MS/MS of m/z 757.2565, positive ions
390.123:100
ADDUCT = [2M+Na]+
FORMULA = C20H18FN3O3
RDBE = 13
INSTRUMENT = Bruker timsTOF Pro 2
COLLISION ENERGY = 40 eV
CCS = 263.2
